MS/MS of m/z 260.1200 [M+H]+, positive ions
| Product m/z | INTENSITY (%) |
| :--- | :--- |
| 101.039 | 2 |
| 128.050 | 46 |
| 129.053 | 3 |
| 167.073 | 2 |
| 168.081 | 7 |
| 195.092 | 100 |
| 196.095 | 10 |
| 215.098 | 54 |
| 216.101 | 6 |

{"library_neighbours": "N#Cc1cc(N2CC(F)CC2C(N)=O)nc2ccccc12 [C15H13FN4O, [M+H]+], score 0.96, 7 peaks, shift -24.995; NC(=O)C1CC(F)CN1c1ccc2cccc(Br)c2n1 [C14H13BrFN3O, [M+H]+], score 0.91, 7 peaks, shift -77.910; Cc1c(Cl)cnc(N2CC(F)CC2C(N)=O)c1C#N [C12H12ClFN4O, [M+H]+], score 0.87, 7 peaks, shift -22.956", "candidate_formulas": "C6H16ClF2N7 (+1.3 ppm), C14H14FN3O (+2.4 ppm), C13H19ClFNO (-4.6 ppm); 15 CHNOPSFCl formulas within 10 ppm", "formula": "C14H14FN3O", "rdbe": "9", "smiles": "NC(=O)C1CC(F)CN1c1ccc2ccccc2n1", "instrument": "Bruker timsTOF Pro 2", "collision_energy": "40 eV"}
